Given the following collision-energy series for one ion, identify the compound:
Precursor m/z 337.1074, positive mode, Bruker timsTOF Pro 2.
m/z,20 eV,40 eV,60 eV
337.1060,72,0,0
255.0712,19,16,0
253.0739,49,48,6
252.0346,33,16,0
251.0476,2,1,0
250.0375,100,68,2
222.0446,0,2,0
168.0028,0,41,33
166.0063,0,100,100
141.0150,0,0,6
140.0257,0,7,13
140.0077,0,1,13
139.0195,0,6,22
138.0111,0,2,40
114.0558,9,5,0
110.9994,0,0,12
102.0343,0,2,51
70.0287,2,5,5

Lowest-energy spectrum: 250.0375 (C11H9ClN3O2+) on top. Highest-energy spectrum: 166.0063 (C8H5ClNO+) on top.
Q: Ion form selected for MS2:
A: [M+H]+
Q: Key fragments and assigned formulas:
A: 253.0739 C12H14ClN2O2+, 250.0375 C11H9ClN3O2+, 166.0063 C8H5ClNO+, 140.0257 C7H7ClN+, 138.0111 C7H5ClN+, 110.9994 C6H4Cl+, 102.0343 C7H4N+
Q: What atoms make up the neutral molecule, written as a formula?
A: C15H17ClN4O3
Q: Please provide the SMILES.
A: Cc1nc(CNc2ccc(C(=O)N3CCOCC3)c(Cl)c2)no1
